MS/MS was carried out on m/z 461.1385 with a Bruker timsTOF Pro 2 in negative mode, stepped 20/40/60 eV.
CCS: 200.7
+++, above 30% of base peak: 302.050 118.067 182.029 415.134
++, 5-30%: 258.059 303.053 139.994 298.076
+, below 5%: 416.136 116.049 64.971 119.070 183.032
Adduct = [M+HCOO]-
Formula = C21H24N2O5S
Smiles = CC(C)(C)NC(=O)COC(=O)c1cccc(S(=O)(=O)N2CCc3ccccc32)c1
